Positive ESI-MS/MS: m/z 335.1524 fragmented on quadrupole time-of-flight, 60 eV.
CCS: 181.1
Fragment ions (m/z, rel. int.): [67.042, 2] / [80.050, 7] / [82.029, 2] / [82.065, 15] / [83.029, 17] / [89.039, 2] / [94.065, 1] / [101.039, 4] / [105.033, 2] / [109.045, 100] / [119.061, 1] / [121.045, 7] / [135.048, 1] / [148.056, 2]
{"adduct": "[M+H]+", "neutral_mass": "334.1441", "precursor_ion": "C16H20FN4O3+", "fragments": "109.045 C7H6F+; 82.065 C5H8N+; 80.050 C5H6N+", "formula": "C16H19FN4O3", "smiles": "COC1CC(CO)N(C(=O)c2cn(Cc3cccc(F)c3)nn2)C1", "name": "[(2S,4R)-1-{1-[(3-fluorophenyl)methyl]-1H-1,2,3-triazole-4-carbonyl}-4-methoxypyrrolidin-2-yl]methanol"}
